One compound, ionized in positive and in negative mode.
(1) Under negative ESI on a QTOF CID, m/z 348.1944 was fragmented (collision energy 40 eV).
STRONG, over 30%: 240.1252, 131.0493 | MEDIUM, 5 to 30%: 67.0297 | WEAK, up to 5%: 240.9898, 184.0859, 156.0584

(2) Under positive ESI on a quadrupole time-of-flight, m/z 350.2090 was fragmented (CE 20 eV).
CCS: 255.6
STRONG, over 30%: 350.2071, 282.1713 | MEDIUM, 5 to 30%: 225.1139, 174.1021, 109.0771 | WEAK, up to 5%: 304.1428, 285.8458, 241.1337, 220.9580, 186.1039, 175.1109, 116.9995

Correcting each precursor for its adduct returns 349.2017 from 348.1944 as [M-H]-, 349.2017 from 350.2090 as [M+H]+.
Give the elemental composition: C19H23N7. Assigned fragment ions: from the [M-H]- precursor, 240.1252 C13H14N5-, 156.0584 C9H6N3-, 131.0493 C7H5N3-, 67.0297 C3H3N2-. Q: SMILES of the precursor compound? Cc1cc(CNc2nc3ccccc3n2CCCn2ccnc2)n(C)n1. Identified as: N-[(1,3-dimethyl-1H-pyrazol-5-yl)methyl]-1-[3-(1H-imidazol-1-yl)propyl]-1H-1,3-benzodiazol-2-amine.
